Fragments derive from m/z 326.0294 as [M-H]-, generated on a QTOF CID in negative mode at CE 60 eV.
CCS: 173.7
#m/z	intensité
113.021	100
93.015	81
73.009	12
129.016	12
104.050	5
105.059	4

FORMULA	C14H11F2NO4S
SMILES	CN(c1ccc(C(=O)O)cc1)S(=O)(=O)c1cc(F)cc(F)c1
